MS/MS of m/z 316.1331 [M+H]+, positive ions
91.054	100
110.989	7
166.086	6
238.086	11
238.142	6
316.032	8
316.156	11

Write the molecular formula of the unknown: C21H17NO2
Are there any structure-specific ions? 91.054 = benzyl/tropylium
Structural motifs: nitrile, benzene ring
Report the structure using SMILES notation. N#Cc1c(OCc2ccccc2)cccc1OCc1ccccc1
What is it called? 2,6-DIBENZYLOXYBENZONITRILE
Instrument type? Orbitrap ID-X
Energy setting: NCE 20%
